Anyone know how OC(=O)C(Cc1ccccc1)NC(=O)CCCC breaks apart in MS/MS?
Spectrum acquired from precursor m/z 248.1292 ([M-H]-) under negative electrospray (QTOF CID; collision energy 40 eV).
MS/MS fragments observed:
strong (>30%): 91.055 [C7H7-] 103.055 [C8H7-] 147.045 [C9H7O2-]
medium (5-30%): 72.009 [C2H2NO2-] 100.076 [C5H10NO-] 164.070 [C9H10NO2-]
Ion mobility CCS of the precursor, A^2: 162.1
